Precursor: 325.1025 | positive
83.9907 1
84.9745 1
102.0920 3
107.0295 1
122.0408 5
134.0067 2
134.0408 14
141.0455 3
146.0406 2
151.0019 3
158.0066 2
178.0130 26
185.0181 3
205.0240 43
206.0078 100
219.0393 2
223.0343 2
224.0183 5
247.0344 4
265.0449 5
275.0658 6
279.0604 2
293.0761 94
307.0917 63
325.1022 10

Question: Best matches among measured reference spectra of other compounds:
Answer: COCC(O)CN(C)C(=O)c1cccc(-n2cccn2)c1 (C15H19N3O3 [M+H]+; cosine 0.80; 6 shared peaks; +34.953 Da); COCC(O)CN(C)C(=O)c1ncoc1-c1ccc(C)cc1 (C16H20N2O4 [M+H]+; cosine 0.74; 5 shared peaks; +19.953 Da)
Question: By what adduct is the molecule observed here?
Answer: [M+H]+
Question: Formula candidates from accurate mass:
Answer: C12H18F2N2O4S (-1.0 ppm), C15H17FN2O3S (+2.6 ppm), C15H20N2O2S2 (-4.3 ppm), C12H21O8P (-6.7 ppm), C17H18ClFO3 (+7.3 ppm); 77 CHNOPSFCl formulas within 10 ppm
Question: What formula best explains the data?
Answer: C15H17FN2O3S
Question: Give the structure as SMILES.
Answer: COCCC(CO)NC(=O)c1csc(-c2ccccc2F)n1
Question: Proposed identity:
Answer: 2-(2-fluorophenyl)-N-(1-hydroxy-4-methoxybutan-2-yl)-1,3-thiazole-4-carboxamide
Question: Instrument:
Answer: Bruker timsTOF Pro 2
Question: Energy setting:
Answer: stepped 20/40/60 eV
Question: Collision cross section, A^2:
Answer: 172.7
